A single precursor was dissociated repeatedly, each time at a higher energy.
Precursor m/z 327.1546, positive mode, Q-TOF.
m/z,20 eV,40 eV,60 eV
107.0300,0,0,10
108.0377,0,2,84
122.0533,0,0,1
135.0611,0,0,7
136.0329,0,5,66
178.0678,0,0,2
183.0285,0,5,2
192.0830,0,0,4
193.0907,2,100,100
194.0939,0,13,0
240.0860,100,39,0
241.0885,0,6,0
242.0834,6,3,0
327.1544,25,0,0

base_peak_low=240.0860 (C12H15FNOS+); base_peak_high=193.0907 (C11H12FNO+)
Ion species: [M+H]+. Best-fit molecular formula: C16H23FN2O2S. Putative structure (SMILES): CSCc1cc(C(=O)N(C)CCN2CCOCC2)ccc1F.
